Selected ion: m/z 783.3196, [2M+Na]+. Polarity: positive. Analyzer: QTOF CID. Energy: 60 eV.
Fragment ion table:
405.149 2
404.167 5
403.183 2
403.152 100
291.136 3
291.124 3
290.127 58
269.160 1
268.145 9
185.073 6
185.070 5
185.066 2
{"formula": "C21H21FN4O2", "rdbe": "13", "groups": "amide; benzene ring; pyridine; piperidine; pyrazole; aryl fluoride", "smiles": "Cc1cc(C(=O)N2CCC(Oc3ncccc3F)CC2)nn1-c1ccccc1"}
